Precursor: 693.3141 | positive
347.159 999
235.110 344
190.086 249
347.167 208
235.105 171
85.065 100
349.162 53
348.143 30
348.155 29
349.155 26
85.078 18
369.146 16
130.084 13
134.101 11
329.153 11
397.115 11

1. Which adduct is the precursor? [2M+H]+
2. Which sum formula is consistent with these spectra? C18H22N2O5
3. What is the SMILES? COC(=O)c1ccc2c(c1)CCC(NC(=O)C1CCCCO1)C(=O)N2
4. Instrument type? Bruker timsTOF Pro 2
5. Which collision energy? stepped 20/40/60 eV
6. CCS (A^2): 258.3
